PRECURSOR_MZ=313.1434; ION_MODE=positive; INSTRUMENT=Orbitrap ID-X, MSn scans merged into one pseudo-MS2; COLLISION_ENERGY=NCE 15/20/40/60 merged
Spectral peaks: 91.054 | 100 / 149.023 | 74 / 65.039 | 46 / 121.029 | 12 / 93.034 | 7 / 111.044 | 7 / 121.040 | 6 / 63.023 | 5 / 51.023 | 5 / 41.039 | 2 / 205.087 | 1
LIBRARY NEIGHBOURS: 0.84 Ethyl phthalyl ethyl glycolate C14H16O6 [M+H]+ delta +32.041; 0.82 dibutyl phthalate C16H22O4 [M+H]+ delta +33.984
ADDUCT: [M+H]+
NEUTRAL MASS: 312.1362
CANDIDATE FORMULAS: C19H20O4 (-0.1 ppm), C11H24N2O6S (+2.0 ppm), C16H21FO5 (-3.8 ppm); 21 CHNOPSFCl formulas within 5 ppm
FORMULA: C19H20O4
DIAGNOSTIC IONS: 91.054 = benzyl/tropylium
RDBE: 10
SMILES: CCCCOC(=O)c1ccccc1C(=O)OCc1ccccc1
NAME: Benzyl butyl phthalate
